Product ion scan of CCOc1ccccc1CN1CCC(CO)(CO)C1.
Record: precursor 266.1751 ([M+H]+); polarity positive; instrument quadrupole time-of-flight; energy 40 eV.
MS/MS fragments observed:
{77.039, 5} "C6H5+"
{79.055, 5} "C6H7+"
{91.055, 100} "C7H7+"
{107.050, 20} "C7H7O+"
{107.086, 17} "C8H11+"
{115.055, 5} "C9H7+"
{117.070, 6} "C9H9+"
{135.081, 38} "C9H11O+"
CCS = 160.0
